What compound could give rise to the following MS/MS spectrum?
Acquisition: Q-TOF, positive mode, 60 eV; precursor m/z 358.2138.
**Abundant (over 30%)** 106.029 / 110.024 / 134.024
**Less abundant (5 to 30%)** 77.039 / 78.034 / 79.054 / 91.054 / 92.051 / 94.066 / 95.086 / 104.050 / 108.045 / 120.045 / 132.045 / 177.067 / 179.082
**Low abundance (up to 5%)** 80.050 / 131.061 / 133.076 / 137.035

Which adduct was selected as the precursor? [M+H]+. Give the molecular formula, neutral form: C20H27N3O3. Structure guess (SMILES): CN(C)C(=O)c1ncoc1C1C2CC1N(C(=O)CC(C1CC1)C1CC1)C2.
